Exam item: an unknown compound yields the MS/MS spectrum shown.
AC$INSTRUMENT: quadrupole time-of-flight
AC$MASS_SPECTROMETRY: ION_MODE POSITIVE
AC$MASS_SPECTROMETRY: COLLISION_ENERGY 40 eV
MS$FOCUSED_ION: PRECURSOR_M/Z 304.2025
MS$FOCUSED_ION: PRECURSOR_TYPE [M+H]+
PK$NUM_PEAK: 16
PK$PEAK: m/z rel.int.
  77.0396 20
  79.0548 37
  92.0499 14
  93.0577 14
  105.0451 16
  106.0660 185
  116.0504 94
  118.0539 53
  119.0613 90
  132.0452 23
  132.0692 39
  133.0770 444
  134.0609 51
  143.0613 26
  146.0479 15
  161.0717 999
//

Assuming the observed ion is [M+H]+, M is 304.2025 - 1.0073 = 303.1952 Da.
Q: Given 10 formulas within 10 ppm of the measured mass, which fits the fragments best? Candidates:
C10H25N9S -0.5 ppm, 13%
C17H25N3O2 +1.8 ppm, 100%
C12H26ClN7 +4.6 ppm, 2%
C10H22FN9O +6.9 ppm, 15%
C15H24F3N3 +9.9 ppm, 13%
With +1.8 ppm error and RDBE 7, C17H25N3O2 fits the fragments better than the alternatives.
Proposed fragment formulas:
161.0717 C9H9N2O+, loss of C8H17NO
133.0770 C8H9N2+, loss of C9H17NO2
132.0692 C8H8N2+, loss of C9H18NO2
119.0613 C7H7N2+, loss of C10H19NO2
118.0539 C7H6N2+, loss of C10H20NO2
Q: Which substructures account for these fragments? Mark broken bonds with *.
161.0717 *Cc1c[nH]nc1-c1ccc(C)o1
Confirmed: c1cc(-c2n[nH]cc2CNCC(O)C2CCCCC2)oc1C (C17H25N3O2).
